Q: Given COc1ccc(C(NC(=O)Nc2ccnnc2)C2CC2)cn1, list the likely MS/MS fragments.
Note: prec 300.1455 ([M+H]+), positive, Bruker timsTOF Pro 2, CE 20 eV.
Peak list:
96.056   1.00 "C4H6N3+"
162.092   0.71 "C10H12NO+"
300.146   0.07 "C15H18N5O2+"
205.098   0.06 "C11H13N2O2+"
147.069   0.03
160.076   0.03 "C10H10NO+"
